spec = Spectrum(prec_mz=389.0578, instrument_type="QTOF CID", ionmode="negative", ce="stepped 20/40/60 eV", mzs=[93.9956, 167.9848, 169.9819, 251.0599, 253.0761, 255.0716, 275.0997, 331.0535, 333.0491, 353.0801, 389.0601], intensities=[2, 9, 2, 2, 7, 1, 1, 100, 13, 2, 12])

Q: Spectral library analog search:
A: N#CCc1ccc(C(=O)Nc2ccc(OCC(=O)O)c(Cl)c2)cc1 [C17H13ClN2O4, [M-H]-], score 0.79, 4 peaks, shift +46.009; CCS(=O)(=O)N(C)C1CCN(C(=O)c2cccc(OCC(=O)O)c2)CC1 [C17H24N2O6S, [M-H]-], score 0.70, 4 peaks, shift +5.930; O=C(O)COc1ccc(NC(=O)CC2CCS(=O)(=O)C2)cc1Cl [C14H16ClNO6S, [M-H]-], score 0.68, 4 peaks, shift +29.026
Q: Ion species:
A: [M-H]-
Q: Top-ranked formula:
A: C15H19ClN2O6S
Q: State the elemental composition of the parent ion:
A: C15H18ClN2O6S-
Q: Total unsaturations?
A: 7
Q: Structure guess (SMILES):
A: CS(=O)(=O)N1CCC(C(=O)Nc2ccc(OCC(=O)O)c(Cl)c2)CC1
Q: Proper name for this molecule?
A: 2-[2-chloro-4-(1-methanesulfonylpiperidine-4-amido)phenoxy]acetic acid
